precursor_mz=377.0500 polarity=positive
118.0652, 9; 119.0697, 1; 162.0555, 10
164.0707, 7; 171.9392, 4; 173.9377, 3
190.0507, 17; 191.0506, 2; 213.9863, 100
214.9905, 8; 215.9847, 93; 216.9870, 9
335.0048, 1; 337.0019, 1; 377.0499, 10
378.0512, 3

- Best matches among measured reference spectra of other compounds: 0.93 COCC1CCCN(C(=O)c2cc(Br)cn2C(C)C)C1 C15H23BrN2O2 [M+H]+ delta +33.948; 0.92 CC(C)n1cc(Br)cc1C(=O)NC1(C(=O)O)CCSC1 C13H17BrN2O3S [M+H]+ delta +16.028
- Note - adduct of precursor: [M+H]+
- neutral_monoisotopic_mass: 376.0423
- Identify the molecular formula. C17H17BrN2O3
- Precursor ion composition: C17H18BrN2O3+
- Structure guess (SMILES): OC(=O)C1CN(C(=O)c2cc(Br)cn2C(C)C)c2ccccc21
- Instrument: Bruker timsTOF Pro 2
- Collision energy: 20 eV
- CCS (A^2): 175.2
